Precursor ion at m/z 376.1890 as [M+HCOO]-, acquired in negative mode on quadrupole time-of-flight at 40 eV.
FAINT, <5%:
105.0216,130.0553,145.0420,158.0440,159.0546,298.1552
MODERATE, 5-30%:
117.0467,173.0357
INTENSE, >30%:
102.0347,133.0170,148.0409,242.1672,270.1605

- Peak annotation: 242.1672 C15H20N3-; 148.0409 C8H6NO2-; 133.0170 C7H3NO2-
- What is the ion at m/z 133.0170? C7H3NO2-
- Which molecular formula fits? C18H25N3O3
- Rings/DBs: 8
- Structure, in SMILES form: COc1cc(C#N)ccc1OCC(=O)NCCC1CCN(C)CC1
